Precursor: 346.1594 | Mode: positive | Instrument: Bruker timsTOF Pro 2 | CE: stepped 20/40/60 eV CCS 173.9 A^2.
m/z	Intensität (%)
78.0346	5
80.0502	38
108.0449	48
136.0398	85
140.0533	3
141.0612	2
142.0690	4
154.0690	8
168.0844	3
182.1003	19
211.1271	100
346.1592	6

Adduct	[M+H]+
Candidate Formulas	C13H26F3N3S2 (+0.3 ppm), C18H23N3O2S (+3.0 ppm), C14H29ClFNO3S (-5.6 ppm), C20H24ClNO2 (+7.4 ppm); 58 CHNOPSFCl formulas within 10 ppm
Formula	C18H23N3O2S
Rdbe	9
Smiles	CC(C)c1csc(C2CCCN(C(=O)Cn3ccccc3=O)C2)n1
